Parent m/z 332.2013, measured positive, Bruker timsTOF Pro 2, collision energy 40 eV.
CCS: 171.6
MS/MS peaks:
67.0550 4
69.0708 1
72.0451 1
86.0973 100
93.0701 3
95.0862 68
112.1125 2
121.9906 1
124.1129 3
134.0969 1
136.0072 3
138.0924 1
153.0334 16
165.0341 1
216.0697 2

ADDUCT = [M+H]+
PRECURSOR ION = C15H30N3O3S+
FORMULA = C15H29N3O3S
SMILES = CNS(=O)(=O)CC(=O)NCC1(N2CCCCC2)CCCCC1
